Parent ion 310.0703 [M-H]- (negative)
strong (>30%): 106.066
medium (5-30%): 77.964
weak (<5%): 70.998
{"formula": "C13H17N3O2S2", "fragments": "106.066 C7H8N-; 77.964 NO2S-", "groups": "sulfonamide, pyridine, thiazole", "name": "2,4-dimethyl-N-[2-(3-methylpyridin-4-yl)ethyl]-1,3-thiazole-5-sulfonamide", "smiles": "O=S(=O)(NCCc1ccncc1C)c1sc(C)nc1C", "instrument": "Bruker timsTOF Pro 2", "collision_energy": "60 eV", "ccs": "171.7"}
